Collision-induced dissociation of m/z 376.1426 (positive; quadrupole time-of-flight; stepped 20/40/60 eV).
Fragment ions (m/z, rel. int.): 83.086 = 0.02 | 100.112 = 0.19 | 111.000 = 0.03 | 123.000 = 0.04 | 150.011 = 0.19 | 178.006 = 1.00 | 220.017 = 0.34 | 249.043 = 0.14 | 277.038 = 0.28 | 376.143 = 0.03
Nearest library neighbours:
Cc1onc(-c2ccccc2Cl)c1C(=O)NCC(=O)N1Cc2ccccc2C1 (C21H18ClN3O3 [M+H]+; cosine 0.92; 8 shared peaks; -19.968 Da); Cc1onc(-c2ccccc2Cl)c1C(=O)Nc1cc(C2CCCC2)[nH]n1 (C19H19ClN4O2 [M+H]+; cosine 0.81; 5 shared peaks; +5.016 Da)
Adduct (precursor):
[M+H]+
Monoisotopic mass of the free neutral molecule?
375.1350
Formula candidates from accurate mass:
C19H22ClN3O3 (+0.9 ppm), C16H26Cl2F3NO (+2.6 ppm), C16H22FNO8 (+6.3 ppm), C12H16F3N9O2 (-6.9 ppm), C15H28Cl2FNO4 (-7.0 ppm); 99 CHNOPSFCl formulas within 10 ppm
What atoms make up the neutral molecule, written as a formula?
C19H22ClN3O3
Formula, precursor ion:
C19H23ClN3O3+
Annotate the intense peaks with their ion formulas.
277.038 C13H10ClN2O3+; 220.017 C11H7ClNO2+; 178.006 C9H5ClNO+; 150.011 C8H5ClN+; 100.112 C6H14N+
Please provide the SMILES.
Cc1onc(-c2ccccc2Cl)c1C(=O)NCC(=O)NC1CCCCC1
